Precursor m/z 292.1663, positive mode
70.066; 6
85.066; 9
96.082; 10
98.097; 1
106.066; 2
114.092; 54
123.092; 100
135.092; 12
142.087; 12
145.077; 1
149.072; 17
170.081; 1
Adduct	[M+H]+
Candidate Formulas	C15H21N3O3 (+2.5 ppm), C13H26NO4P (-3.2 ppm), C10H22ClN7O (+5.5 ppm); 15 CHNOPSFCl formulas within 10 ppm
Formula	C15H21N3O3
Smiles	Cc1ccc(NC(=O)CN2CCCCC(O)C2=O)c(C)n1
Instrument	Bruker timsTOF Pro 2
Collision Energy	40 eV
Ccs	171.4
